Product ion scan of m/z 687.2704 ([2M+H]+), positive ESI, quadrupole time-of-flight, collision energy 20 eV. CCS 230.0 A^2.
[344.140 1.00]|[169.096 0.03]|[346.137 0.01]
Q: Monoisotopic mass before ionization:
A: 343.1314
Q: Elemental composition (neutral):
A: C13H21N5O4S
Q: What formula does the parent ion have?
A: C26H43N10O8S2+
Q: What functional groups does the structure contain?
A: amide, sulfonamide, imidazole
Q: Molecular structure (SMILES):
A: CC(=O)N1CC(NC(=O)CCNS(=O)(=O)c2cn(C)c(C)n2)C1
Q: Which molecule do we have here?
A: N-(1-acetylazetidin-3-yl)-3-(1,2-dimethyl-1H-imidazole-4-sulfonamido)propanamide
